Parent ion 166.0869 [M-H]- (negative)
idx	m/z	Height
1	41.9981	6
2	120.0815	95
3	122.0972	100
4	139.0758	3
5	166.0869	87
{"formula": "C9H13NO2", "precursor_ion": "C9H12NO2-", "name": "2-(3-CYANOCYCLOHEXYL)ACETIC ACID", "smiles": "C1CCC(CC(=O)O)CC1C#N", "instrument": "Orbitrap ID-X", "collision_energy": "30% (normalized)"}
